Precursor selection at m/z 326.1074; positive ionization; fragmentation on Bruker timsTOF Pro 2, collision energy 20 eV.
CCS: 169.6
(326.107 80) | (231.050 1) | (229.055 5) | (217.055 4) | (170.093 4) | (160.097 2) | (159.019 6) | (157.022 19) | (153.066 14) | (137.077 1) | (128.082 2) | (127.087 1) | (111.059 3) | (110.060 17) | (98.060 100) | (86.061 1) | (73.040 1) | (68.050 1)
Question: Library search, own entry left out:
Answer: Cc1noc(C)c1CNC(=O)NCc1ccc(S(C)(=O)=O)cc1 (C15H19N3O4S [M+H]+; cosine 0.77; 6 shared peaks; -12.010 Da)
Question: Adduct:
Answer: [M+H]+
Question: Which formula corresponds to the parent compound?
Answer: C15H17ClFN3O2
Question: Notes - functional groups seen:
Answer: urea, benzene ring, aryl fluoride, aryl chloride
Question: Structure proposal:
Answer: Cc1noc(C)c1CNC(=O)NC(C)c1ccc(F)c(Cl)c1
